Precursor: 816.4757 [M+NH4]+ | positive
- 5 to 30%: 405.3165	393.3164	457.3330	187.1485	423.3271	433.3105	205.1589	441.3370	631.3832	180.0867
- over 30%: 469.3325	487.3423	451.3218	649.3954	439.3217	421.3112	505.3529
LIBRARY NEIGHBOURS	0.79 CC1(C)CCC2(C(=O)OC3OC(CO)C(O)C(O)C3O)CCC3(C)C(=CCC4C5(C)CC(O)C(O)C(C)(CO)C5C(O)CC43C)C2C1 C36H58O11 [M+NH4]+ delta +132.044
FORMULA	C41H66O15
RDBE	9
CLASS	Terpene glycosides
SMILES	CC1(CO)CCC2(C(=O)OC3OC(CO)C(O)C(O)C3O)CCC3(C)C(=CCC4C5(C)CC(O)C(OC6OCC(O)C(O)C6O)C(C)(CO)C5CCC43C)C2C1
INSTRUMENT	Orbitrap ID-X
COLLISION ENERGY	15% (normalized)
